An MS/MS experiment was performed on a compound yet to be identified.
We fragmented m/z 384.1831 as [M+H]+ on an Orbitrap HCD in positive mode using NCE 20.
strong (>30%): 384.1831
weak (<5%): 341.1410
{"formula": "C20H22FN5O2", "name": "4-[4-(5-Fluoro-6-phenylpyrimidin-4-yl)piperazine-1-carbonyl]-1-methylpyrrolidin-2-one", "smiles": "C1(=O)CC(C(=O)N2CCN(c3ncnc(-c4ccccc4)c3F)CC2)CN1C"}
